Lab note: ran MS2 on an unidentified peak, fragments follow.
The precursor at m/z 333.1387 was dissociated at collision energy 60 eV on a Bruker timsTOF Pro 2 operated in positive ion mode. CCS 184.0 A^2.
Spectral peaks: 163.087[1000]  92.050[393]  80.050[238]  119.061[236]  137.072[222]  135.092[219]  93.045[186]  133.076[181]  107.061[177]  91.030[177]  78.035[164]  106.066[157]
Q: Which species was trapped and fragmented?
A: [M+H]+
Q: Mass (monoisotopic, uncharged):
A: 332.1307
Q: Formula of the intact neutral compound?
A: C16H20N4O2S
Q: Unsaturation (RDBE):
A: 9
Q: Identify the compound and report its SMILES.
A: c1cc(N2CCOCC2)cc(C(=O)Nc2nc(CCC)cs2)n1
